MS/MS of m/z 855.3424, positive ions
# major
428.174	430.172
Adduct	[2M+H]+
Formula	C23H26ClN3O3
Fragments	428.174 C23H27ClN3O3+
Instrument	Bruker timsTOF Pro 2
Collision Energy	40 eV
Ccs	279.0
